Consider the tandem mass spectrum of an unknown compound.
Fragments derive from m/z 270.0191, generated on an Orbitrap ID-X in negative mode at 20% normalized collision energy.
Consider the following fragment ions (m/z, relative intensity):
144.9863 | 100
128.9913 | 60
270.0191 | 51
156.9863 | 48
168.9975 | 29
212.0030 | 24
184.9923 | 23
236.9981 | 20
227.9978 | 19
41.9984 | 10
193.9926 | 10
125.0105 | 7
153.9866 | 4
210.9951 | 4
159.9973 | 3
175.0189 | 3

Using [M-H]-, the arithmetic 270.0191 + 1.0073 gives 271.0264 Da for M.
Of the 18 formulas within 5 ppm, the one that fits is C9H7ClFN5O2 (-3.2 ppm, RDBE 8).
How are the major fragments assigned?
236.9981 C9H3ClFN4O-, loss of H3NO
193.9926 C8H2ClFN3-, loss of CH4N2O2
184.9923 C7H3ClFN2O-, loss of C2H3N3O
168.9975 C7H3ClFN2-, loss of C2H3N3O2
153.9866 C7H2ClFN-, loss of C2H4N4O2
128.9913 C6H3ClF-, loss of C3H3N5O2
125.0105 C3HN4O2-, loss of C6H5ClFN
41.9984 CNO-, loss of C8H6ClFN4O
Annotation: Nc1nonc1C(=Nc1ccc(F)c(Cl)c1)NO, C9H7ClFN5O2
